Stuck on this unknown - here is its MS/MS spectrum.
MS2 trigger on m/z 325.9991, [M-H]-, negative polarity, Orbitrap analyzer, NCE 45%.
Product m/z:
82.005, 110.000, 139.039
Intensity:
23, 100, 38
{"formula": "C14H11Cl2NO4", "smiles": "c1(=O)cc(C(=O)Nc2ccc(Cl)c(Cl)c2)occ1OCC"}
